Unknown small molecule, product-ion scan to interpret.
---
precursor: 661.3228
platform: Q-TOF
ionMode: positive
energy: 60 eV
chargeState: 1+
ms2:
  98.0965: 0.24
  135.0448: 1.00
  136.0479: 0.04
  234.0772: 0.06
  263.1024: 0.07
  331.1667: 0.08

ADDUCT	[2M+H]+
NEUTRAL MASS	330.1580
PRECURSOR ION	C36H45N4O8+
FRAGMENTS	331.1667 C18H23N2O4+, 263.1024 C13H15N2O4+, 234.0772 C12H12NO4+, 135.0448 C8H7O2+, 98.0965 C6H12N+
FORMULA	C18H22N2O4
RDBE	9
GROUPS	amide; lactam; benzene ring
SMILES	O=C(NCc1cccc2c1OCO2)C1CC(=O)N(C2CCCC2)C1
